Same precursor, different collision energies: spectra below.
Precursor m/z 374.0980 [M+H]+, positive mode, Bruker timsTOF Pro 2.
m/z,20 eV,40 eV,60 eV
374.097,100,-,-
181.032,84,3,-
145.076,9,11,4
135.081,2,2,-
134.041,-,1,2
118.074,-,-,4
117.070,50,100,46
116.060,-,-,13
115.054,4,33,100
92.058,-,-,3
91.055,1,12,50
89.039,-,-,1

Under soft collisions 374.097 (C18H17FN3O3S+) leads; under hard collisions 115.054 (C9H7+) leads.
formula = C18H16FN3O3S
smiles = Cc1ccc(F)cc1-c1nnc(NS(=O)(=O)c2ccc3c(c2)CCC3)o1
